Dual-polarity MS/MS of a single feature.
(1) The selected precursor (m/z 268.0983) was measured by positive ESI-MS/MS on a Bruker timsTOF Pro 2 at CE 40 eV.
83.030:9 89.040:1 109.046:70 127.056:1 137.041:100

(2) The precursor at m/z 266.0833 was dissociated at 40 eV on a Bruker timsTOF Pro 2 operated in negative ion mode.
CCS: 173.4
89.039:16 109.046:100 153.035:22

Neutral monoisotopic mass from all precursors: 267.0910 from 268.0983 as [M+H]+, 267.0906 from 266.0833 as [M-H]-.
{"formula": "C13H14FNO4", "fragments": "from the [M-H]- precursor, 109.046 C7H6F-, 89.039 C7H5-", "smiles": "Cc1ccc(C(=O)N2CCOCC2C(=O)O)cc1F", "name": "4-(3-fluoro-4-methylbenzoyl)morpholine-3-carboxylic acid"}
